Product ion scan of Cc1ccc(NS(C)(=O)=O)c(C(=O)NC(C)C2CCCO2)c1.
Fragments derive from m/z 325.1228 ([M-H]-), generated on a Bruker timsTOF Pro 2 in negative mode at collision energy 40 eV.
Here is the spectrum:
INTENSE	247.145 [C14H19N2O2-] / 131.061 [C8H7N2-] / 106.066 [C7H8N-] / 149.072 [C8H9N2O-]
MODERATE	173.072 [C10H9N2O-] / 229.134 [C14H17N2O-] / 231.114 [C13H15N2O2-] / 211.124 [C14H15N2-]
Collision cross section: 188.0
